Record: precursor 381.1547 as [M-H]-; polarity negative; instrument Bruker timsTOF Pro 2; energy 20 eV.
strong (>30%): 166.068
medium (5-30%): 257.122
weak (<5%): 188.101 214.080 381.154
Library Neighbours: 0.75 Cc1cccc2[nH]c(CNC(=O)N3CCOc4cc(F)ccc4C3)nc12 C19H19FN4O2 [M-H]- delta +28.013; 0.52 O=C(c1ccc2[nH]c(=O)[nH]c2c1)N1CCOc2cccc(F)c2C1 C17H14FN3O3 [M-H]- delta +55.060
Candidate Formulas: C13H27N4O7P (+0.6 ppm), C18H21F3N4O2 (+0.8 ppm), C20H25ClF2N2O (-1.0 ppm), C11H18F4N10O (+4.9 ppm); 92 CHNOPSFCl formulas within 10 ppm
Formula: C18H21F3N4O2
Smiles: CC(C)Cn1cc(NC(=O)N2CCOc3cc(F)ccc3C2)c(C(F)F)n1
